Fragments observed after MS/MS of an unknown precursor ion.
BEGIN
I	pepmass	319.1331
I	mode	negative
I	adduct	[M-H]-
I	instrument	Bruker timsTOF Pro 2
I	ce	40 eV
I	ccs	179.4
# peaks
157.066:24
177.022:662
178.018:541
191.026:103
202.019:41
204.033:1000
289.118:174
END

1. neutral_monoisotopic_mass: 320.1404
2. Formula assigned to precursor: C16H20ClN4O-
3. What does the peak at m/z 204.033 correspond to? C10H7ClN3-
4. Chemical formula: C16H21ClN4O
5. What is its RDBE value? 8
6. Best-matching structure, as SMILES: OCC(CN1CCCCC1)Nc1cnc2cc(Cl)ccc2n1
